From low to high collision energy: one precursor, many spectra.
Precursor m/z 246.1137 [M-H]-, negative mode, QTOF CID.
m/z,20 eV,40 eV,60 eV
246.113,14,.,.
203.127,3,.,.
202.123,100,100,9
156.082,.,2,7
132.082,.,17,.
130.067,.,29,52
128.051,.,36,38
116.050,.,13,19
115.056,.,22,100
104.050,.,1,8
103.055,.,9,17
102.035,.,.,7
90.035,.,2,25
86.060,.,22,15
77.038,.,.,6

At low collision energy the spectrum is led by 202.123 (C13H16NO-); at high energy, 115.056 (C9H7-) takes over.
Question: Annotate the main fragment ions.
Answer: 202.123 C13H16NO-; 132.082 C9H10N-; 130.067 C9H8N-; 128.051 C9H6N-; 116.050 C8H6N-; 115.056 C9H7-; 103.055 C8H7-; 90.035 C6H4N-
Question: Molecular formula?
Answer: C14H17NO3
Question: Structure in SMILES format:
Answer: CC(C)C(=O)N1CCCc2c(C(=O)O)cccc21
Question: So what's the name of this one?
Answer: 1-(2-methylpropanoyl)-1,2,3,4-tetrahydroquinoline-5-carboxylic acid
